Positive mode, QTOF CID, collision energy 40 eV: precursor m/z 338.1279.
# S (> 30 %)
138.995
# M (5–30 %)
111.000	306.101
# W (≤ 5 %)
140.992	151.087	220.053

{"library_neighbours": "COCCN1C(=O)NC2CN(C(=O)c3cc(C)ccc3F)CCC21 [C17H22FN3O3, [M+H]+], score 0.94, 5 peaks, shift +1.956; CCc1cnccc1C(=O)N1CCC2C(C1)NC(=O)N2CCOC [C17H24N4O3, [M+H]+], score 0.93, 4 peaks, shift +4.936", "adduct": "[M+H]+", "formula": "C16H20ClN3O3", "fragments": "306.101 C15H17ClN3O2+; 138.995 C7H4ClO+; 111.000 C6H4Cl+", "smiles": "COCCN1C(=O)NC2CN(C(=O)c3ccc(Cl)cc3)CCC21"}
